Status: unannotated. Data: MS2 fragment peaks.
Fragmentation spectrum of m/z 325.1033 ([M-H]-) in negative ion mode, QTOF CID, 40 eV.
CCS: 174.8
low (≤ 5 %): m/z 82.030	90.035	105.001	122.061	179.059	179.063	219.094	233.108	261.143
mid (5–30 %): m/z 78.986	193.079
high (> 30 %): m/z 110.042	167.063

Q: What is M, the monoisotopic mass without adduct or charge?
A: 326.1100
Q: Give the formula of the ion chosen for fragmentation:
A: C15H18FN2O3S-
Q: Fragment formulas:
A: 193.079 C10H10FN2O-, 167.063 C8H8FN2O-, 110.042 C6H5FN-, 78.986 CH3O2S-
Q: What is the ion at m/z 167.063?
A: C8H8FN2O-
Q: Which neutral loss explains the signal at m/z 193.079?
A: C5H8O2S
Q: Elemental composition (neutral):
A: C15H19FN2O3S
Q: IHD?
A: 7
Q: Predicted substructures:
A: amide; sulfone; tertiary amine; benzene ring; aryl fluoride
Q: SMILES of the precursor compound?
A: c1(F)cccc(NC(=O)CN2CCS(=O)(=O)CC2C2CC2)c1
